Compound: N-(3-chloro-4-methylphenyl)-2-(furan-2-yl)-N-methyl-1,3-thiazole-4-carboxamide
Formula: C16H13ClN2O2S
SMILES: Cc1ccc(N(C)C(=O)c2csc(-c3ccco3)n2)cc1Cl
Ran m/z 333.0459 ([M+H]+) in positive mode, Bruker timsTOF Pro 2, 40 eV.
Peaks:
Big peaks [over 30%]: 177.9963 [C8H4NO2S+],106.0291
Mid-size peaks [5 to 30%]: 150.0013 [C7H4NOS+]
